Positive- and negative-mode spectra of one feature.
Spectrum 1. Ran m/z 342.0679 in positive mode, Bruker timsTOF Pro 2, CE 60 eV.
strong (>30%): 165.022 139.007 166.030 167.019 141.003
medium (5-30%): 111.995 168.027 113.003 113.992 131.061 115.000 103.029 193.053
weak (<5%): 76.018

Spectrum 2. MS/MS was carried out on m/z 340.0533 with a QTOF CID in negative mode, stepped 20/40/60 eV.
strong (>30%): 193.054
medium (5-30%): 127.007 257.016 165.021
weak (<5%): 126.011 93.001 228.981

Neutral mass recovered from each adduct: 341.0606 from 342.0679 as [M+H]+, 341.0606 from 340.0533 as [M-H]-.
From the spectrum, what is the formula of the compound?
C14H16ClN3O3S
Which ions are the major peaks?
from the [M-H]- precursor, 257.016 C10H10ClN2O2S-; 165.021 C8H6ClN2-
Give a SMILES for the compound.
CC(C(=O)NC1CC1)S(=O)(=O)Cc1cn2cc(Cl)ccc2n1
